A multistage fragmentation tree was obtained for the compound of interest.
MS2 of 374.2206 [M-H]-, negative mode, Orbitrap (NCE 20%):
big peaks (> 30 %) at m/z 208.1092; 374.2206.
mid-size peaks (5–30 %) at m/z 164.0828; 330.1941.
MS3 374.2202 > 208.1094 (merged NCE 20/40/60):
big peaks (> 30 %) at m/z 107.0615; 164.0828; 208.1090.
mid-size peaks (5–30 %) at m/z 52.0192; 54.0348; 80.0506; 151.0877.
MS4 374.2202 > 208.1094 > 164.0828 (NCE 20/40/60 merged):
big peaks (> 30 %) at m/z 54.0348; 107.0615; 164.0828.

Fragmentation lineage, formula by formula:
C19H28N5O3- -(C9H14N2O)-> C10H14N3O2- -(C2H4O)-> C8H10N3O-
{"formula": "C19H29N5O3", "smiles": "O(C)CCn1nc(C)c(CN(C)C(=O)c2n[nH]c3c2CC(C)OC3C)c1C"}
